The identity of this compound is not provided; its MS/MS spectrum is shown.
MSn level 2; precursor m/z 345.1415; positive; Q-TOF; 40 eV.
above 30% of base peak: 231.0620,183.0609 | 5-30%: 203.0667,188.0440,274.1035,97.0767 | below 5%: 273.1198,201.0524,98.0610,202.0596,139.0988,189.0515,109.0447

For [M+H]+ the neutral molecule weighs 345.1415 - 1.0073 = 344.1342.
Taking C19H18F2N2O2 from the 71 candidates at 10 ppm (+1.7 ppm error, RDBE 11).
Key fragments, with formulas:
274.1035 C16H14F2NO+, loss of C3H5NO
273.1198 C16H15F2N2+, loss of C3H4O2
231.0620 C14H9F2O+, loss of C5H10N2O
203.0667 C13H9F2+, loss of C6H10N2O2
188.0440 C12H6F2+, loss of C7H13N2O2
183.0609 C13H8F+, loss of C6H11FN2O2
97.0767 C5H9N2+, loss of C14H10F2O2
Pretty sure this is Cc1cc(F)ccc1-c1ccc(C(=O)N2CCNC(=O)CC2)cc1F - formula checks out as C19H18F2N2O2.
